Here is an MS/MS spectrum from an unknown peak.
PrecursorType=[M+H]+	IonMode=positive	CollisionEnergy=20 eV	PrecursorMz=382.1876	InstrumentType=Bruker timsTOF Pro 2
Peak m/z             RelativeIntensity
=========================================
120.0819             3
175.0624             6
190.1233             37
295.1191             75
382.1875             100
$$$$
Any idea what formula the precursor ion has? C20H24N5O3+. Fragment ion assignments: 295.1191 C16H15N4O2+, 190.1233 C12H16NO+, 175.0624 C8H7N4O+, 120.0819 C8H10N+. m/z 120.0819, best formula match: C8H10N+. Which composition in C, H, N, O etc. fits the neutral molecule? C20H23N5O3. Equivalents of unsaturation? 12. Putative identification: 4-hydroxy-1-methyl-N-[2-(morpholin-4-yl)-1-phenylethyl]-1H-pyrazolo[3,4-b]pyridine-5-carboxamide. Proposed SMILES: Cn1ncc2c(O)c(C(=O)NC(CN3CCOCC3)c3ccccc3)cnc21.
